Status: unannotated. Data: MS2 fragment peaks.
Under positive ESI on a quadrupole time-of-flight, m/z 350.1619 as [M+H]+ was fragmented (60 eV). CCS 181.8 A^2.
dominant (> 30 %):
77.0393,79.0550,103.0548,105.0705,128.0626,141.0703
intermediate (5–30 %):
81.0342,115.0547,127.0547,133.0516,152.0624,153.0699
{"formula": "C19H19N5O2", "smiles": "Cn1ncc2c(NCc3cccc(COCc4ccco4)c3)ncnc21"}
